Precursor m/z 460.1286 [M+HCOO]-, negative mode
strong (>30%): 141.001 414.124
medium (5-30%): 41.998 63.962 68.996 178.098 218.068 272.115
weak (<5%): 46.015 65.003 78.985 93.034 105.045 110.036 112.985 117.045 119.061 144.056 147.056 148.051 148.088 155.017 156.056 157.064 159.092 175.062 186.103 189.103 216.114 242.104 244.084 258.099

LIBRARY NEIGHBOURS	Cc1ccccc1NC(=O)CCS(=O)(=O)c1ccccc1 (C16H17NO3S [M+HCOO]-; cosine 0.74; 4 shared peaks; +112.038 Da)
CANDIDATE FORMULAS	C13H24Cl2FN7O3 (+0.5 ppm), C14H21F4N5O3S (+0.7 ppm), C19H21N5O4S (-2.5 ppm), C9H25ClF3N9S2 (-2.6 ppm), C18H19FN7O2P (-4.3 ppm); 86 CHNOPSFCl formulas within 5 ppm
FORMULA	C19H21N5O4S
FRAGMENTS	414.124 C19H20N5O4S-; 272.115 C13H14N5O2-; 141.001 C6H5O2S-
DIAGNOSTIC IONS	41.998 = cyanate
SMILES	CCC(CS(=O)(=O)c1ccccc1)NC(=O)c1cnn(-c2ccc(=O)[nH]n2)c1C
INSTRUMENT	Orbitrap ID-X, MSn scans merged into one pseudo-MS2
COLLISION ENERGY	merged NCE 15/20/40/60
